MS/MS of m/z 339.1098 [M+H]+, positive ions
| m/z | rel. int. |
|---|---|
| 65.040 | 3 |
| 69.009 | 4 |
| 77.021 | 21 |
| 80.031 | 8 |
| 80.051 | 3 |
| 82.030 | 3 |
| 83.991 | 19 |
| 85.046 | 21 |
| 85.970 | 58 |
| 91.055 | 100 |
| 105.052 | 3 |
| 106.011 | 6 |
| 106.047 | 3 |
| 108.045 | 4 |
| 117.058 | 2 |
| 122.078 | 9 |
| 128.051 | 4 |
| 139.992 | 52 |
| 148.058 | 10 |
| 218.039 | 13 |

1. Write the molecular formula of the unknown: C15H16F2N4OS
2. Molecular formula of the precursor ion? C15H17F2N4OS+
3. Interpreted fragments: 139.992 C4H2N3OS+, 85.046 C5H6F+, 77.021 C3H3F2+
4. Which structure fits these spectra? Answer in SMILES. O=C(Nc1nnc(Cc2ccccc2)s1)N1CCCC1C(F)F
5. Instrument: Bruker timsTOF Pro 2
6. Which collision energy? 60 eV
7. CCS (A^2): 177.9
